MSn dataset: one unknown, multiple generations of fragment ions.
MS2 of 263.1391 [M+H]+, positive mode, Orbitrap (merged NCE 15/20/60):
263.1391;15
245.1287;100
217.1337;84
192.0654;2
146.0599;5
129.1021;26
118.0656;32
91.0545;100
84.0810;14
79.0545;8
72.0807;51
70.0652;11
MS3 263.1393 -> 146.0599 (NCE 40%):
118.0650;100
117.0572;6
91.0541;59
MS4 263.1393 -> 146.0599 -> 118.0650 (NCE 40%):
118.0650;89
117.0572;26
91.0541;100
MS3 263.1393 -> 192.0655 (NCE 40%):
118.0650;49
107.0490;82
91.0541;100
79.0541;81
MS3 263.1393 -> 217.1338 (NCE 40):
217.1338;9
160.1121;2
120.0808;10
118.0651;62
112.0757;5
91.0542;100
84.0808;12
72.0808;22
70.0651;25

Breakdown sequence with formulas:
C14H19N2O3+ -(C5H11NO2)-> C9H8NO+ -(CO)-> C8H8N+
C14H19N2O3+ -(C4H9N)-> C10H10NO3+
C14H19N2O3+ -(CH2O2)-> C13H17N2O+
Write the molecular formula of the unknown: C14H18N2O3
Propose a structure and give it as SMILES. c1ccccc1C(O)C(=O)NCC(=O)N1CCCC1
